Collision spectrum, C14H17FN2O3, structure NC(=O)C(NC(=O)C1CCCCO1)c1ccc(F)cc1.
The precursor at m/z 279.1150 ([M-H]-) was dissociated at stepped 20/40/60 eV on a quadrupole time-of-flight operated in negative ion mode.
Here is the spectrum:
strong (>30%): 95.0299 236.1089
medium (5-30%): 83.0510
weak (<5%): 81.0348 180.0468 206.0942
